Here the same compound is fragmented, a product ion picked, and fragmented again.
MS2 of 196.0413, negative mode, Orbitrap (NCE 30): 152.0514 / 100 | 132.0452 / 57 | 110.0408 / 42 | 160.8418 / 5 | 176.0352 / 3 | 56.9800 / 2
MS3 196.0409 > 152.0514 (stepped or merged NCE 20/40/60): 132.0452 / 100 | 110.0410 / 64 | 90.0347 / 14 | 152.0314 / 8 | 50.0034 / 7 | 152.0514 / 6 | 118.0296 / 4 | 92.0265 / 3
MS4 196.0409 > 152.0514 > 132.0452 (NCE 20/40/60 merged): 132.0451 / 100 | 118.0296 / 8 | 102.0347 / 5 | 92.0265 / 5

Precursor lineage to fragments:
C9H7FNO3- -(CO2)-> C8H7FNO- -(FH)-> C8H6NO-
- Note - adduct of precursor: [M-H]-
- Molecular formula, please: C9H8FNO3
- Structure, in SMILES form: CC(=O)Nc1cc(C(=O)O)ccc1F
- What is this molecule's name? 3-acetamido-4-fluorobenzoic acid
